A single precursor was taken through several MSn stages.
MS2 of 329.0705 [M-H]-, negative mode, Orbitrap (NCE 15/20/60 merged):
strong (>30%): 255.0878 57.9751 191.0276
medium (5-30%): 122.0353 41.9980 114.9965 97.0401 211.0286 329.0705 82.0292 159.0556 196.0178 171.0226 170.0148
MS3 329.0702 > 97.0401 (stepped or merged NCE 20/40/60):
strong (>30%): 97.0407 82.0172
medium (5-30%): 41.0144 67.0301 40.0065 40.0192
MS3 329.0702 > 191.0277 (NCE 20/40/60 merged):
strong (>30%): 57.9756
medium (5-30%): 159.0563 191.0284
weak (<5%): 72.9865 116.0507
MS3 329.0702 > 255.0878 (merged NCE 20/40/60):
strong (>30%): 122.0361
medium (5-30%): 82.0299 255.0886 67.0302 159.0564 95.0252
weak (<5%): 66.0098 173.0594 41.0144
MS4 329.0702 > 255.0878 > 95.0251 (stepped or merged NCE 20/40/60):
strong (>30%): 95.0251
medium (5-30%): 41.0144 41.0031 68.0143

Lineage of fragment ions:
C15H13N4O3S- -(C11H8N2O2S)-> C4H5N2O-
C15H13N4O3S- -(C6H6N2O2)-> C9H7N2OS-
- Formula: C15H14N4O3S
- Structure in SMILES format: Cc1cc(NC(=O)CSc2nnc(Cc3ccccc3)o2)no1
